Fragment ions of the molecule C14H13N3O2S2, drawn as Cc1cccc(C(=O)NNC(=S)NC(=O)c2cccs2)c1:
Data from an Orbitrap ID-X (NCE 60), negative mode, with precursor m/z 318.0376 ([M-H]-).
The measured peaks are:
```
41.9981;3
57.9752;14
82.9956;17
107.9908;3
131.0609;2
150.9965;100
159.0557;17
```
